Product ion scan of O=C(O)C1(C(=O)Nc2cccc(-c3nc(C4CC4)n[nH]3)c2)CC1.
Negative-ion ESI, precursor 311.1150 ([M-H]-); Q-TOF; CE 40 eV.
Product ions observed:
masses = [198.090,199.099,225.078,267.126];
heights = [0.15,1.00,0.41,0.46];
annotation = ["","C11H11N4-","C12H9N4O-","C15H15N4O-"]
